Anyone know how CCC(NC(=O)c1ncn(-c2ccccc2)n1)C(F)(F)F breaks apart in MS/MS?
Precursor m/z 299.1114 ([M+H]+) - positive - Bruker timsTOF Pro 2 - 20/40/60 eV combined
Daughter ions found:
Ion m/z: 65.039 77.039 90.034 92.050 117.045 144.056 171.067 172.051 299.112
Abundance: 3 12 4 3 16 2 2 100 29
annotation: - [C6H5+] - - - [C8H6N3+] - [C9H6N3O+] [C13H14F3N4O+]
